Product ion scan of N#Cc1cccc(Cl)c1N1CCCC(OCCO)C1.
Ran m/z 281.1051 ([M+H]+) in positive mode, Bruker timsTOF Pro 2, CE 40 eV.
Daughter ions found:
143.0733 20
163.0064 100
165.0218 43
167.0736 83
169.0776 30
178.0316 41
183.0921 46
184.0995 30
190.0325 16
191.0378 32
192.0445 17
202.0421 24
203.0387 35
217.0526 14
219.0692 63
CCS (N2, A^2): 156.3
